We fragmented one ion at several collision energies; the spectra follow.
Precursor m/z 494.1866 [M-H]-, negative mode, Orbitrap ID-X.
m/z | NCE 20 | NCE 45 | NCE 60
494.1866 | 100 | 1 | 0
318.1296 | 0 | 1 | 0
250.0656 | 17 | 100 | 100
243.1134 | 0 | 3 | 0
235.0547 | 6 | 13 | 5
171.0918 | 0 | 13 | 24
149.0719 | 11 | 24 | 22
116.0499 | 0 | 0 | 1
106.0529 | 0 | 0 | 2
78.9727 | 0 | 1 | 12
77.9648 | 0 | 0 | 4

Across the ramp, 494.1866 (C25H28N5O4S-) is the base peak at the low end and 250.0656 (C11H12N3O2S-) at the high end.
{"formula": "C25H29N5O4S", "name": "1-[(3,5-DIMETHYL-1-PHENYL-1H-PYRAZOL-4-YL)SULFONYL]-N-(4-ACETAMIDOPHENYL)PIPERIDINE-4-CARBOXAMIDE", "smiles": "CC(=O)Nc1ccc(NC(=O)C2CCN(S(=O)(=O)c3c(C)nn(-c4ccccc4)c3C)CC2)cc1"}
